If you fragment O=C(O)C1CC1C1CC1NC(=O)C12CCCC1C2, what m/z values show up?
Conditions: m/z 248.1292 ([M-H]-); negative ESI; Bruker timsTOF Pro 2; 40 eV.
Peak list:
93.034,3%;94.065,6%;123.082,3%;124.077,60%;149.097,18%;150.092,22%;176.108,100%;204.139,9%
